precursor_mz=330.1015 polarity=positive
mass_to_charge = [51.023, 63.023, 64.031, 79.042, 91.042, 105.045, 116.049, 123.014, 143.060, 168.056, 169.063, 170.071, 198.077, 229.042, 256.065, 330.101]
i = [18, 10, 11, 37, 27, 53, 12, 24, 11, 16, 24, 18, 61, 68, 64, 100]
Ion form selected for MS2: [M+H]+. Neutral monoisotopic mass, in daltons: 329.0946. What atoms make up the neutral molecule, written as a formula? C15H15N5O2S. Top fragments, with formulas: 256.065 C12H10N5S+, 198.077 C10H8N5+, 79.042 C5H5N+, 63.023 C5H3+. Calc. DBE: 11. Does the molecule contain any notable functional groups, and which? ester, thioether, pyridine. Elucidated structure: CCOC(=O)C(C)Sc1ccc2nnc(-c3cccnc3)n2n1. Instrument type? Orbitrap ID-X, MSn scans merged into one pseudo-MS2. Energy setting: NCE 20/40/45/60 merged.
